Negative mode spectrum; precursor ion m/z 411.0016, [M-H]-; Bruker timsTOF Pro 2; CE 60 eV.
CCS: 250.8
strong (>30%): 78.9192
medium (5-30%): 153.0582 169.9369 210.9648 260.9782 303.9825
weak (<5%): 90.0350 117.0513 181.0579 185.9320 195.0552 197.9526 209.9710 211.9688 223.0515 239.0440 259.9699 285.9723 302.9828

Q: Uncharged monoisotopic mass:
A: 412.0092
Q: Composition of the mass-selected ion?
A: C16H16BrN2O4S-
Q: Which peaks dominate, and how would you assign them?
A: 169.9369 C6H3BrO-, 78.9192 Br-
Q: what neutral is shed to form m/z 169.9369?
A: C10H13N2O3S
Q: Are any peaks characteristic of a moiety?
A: 78.9192 = bromide
Q: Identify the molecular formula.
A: C16H17BrN2O4S
Q: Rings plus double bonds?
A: 9
Q: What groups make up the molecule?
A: amide, aniline nitrogen, sulfonamide, benzene ring, aryl bromide
Q: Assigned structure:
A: CCCOc1cc(S(=O)(=O)Nc2ccccc2C(N)=O)ccc1Br
